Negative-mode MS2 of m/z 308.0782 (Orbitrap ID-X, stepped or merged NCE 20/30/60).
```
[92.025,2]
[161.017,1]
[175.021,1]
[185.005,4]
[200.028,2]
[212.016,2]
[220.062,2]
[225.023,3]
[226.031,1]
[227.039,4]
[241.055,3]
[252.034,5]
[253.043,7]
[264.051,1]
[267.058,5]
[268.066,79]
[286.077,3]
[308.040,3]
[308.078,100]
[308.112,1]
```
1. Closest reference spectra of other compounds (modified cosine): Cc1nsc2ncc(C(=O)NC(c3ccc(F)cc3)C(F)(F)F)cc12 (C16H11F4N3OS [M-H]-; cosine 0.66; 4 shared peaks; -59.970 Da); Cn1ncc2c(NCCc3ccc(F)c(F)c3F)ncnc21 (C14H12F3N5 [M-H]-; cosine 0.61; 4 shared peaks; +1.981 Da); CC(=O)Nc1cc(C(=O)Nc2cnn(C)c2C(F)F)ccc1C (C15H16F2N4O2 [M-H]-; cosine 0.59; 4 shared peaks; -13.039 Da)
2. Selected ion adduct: [M-H]-
3. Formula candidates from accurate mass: C13H13F2N5S (-1.6 ppm), C11H16FNO8 (-1.7 ppm), C12H20FNO3S2 (-4.5 ppm), C9H16ClN5O5 (+4.8 ppm); 23 CHNOPSFCl formulas within 5 ppm
4. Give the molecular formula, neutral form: C13H13F2N5S
5. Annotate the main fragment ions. 268.066 C13H10N5S-, 253.043 C12H7N5S-, 252.034 C12H6N5S-
6. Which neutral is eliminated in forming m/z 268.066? F2H2
7. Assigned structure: CCc1cc2c(Nc3cnn(C)c3C(F)F)ncnc2s1
